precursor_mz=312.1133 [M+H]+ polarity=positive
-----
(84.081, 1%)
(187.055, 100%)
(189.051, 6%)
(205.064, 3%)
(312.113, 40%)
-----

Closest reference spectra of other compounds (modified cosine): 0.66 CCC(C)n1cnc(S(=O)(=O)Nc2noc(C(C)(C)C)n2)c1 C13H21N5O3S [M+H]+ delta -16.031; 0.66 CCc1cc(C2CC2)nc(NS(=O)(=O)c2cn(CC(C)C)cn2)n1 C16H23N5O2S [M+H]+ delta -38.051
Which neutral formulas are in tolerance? C12H15ClFN7 (-0.4 ppm), C12H17N5O3S (+2.6 ppm), C11H19ClFN3O4 (+3.9 ppm), C15H13F4N3 (+4.7 ppm), C15H19FNO3P (-8.5 ppm); 40 CHNOPSFCl formulas within 10 ppm
Elemental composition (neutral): C12H17N5O3S
Top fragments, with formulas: 187.055 C7H11N2O2S+
What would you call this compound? N-(5-cyclopropyl-1,2,4-oxadiazol-3-yl)-1-(2-methylpropyl)-1H-imidazole-4-sulfonamide
Proposed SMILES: CC(C)Cn1cnc(S(=O)(=O)Nc2noc(C3CC3)n2)c1
Instrument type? Bruker timsTOF Pro 2
Which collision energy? 20 eV
Collision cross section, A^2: 174.5
